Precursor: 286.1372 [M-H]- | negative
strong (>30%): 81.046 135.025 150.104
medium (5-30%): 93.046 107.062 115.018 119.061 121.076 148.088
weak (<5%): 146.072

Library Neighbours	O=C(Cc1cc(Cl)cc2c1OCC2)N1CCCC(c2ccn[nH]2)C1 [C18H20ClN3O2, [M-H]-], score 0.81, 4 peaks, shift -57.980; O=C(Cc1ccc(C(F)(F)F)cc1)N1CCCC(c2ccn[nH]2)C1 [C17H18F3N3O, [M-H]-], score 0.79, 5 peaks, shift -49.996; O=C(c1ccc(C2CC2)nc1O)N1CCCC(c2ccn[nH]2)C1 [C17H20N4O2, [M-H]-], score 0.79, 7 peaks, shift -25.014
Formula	C16H18FN3O
Rdbe	9
Smiles	O=C(Cc1cccc(F)c1)N1CCCC(c2ccn[nH]2)C1
Name	2-(3-fluorophenyl)-1-[3-(1H-pyrazol-5-yl)piperidin-1-yl]ethan-1-one
Instrument	Bruker timsTOF Pro 2
Collision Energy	60 eV
Ccs	168.1
